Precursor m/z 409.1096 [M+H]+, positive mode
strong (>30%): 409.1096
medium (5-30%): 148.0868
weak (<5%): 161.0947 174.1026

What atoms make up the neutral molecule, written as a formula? C18H21ClN4O3S
Translate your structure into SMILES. COc1ccc(S(=O)(=O)N(C)C2CN(c3ccc(C4CC4)nn3)C2)cc1Cl
Which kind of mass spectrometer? Orbitrap ID-X
Which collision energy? NCE 20
